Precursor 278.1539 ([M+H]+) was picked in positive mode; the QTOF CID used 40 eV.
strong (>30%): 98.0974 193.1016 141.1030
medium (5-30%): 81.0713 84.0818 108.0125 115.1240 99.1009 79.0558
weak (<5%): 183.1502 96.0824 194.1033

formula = C11H23N3O3S
fragments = 193.1016 C7H17N2O2S+, 141.1030 C7H13N2O+, 98.0974 C6H12N+, 84.0818 C5H10N+, 81.0713 C6H9+
smiles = CCCNC(=O)N1CCCCC1CNS(C)(=O)=O
name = 2-(methanesulfonamidomethyl)-N-propylpiperidine-1-carboxamide
